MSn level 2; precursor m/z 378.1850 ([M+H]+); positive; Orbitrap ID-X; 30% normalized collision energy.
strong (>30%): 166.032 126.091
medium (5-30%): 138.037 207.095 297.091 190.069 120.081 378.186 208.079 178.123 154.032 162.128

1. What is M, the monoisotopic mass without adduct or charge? 377.1773
2. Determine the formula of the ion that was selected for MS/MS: C19H28N3O3S+
3. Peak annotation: 208.079 C11H14NOS+; 207.095 C11H15N2S+; 166.032 C8H8NOS+; 162.128 C11H16N+; 154.032 C7H8NOS+; 138.037 C7H8NS+; 126.091 C7H12NO+; 120.081 C8H10N+
4. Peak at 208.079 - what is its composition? C11H14NOS+
5. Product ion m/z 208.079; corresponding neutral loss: C8H14N2O2
6. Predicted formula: C19H27N3O3S
7. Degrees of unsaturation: 8
8. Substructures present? amide, sulfone, aniline nitrogen, benzene ring
9. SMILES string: CCCCN1N=C(C(=O)N2CCCCCC2)S(=O)(=O)c2ccc(C)cc21
10. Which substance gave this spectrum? 1-AZEPANYL(1-BUTYL-7-METHYL-4,4-DIOXIDO-1H-4,1,2-BENZOTHIADIAZIN-3-YL)METHANONE
